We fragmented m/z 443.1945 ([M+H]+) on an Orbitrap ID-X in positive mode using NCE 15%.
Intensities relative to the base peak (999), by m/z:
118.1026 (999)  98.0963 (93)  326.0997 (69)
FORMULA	C25H25F3N2O2
CLASS	Alkaloids and derivatives / Harmala alkaloids
SMILES	CC1Cc2c([nH]c3ccccc23)C(c2c(F)cc(C=CC(=O)O)cc2F)N1CC(C)(C)F
